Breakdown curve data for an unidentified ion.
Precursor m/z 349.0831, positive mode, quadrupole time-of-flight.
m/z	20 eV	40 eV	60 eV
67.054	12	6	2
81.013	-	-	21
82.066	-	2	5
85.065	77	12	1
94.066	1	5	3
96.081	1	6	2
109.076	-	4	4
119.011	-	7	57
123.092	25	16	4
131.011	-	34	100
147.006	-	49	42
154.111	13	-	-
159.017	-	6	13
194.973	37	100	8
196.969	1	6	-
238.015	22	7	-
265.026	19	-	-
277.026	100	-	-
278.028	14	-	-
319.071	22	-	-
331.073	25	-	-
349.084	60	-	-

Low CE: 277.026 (C10H8F3N2O2S+) most intense. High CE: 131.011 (C6H2F3+) most intense.
{"adduct": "[M+H]+", "fragments": "331.073 C14H14F3N2O2S+; 319.071 C13H14F3N2O2S+; 277.026 C10H8F3N2O2S+; 265.026 C9H8F3N2O2S+; 238.015 C8H7F3NO2S+; 194.973 C6H2F3O2S+; 154.111 C8H14N2O+; 131.011 C6H2F3+", "formula": "C14H15F3N2O3S", "smiles": "S(=O)(=O)(c1cc(F)c(F)cc1F)N(CCC#N)CC1CCOC1"}
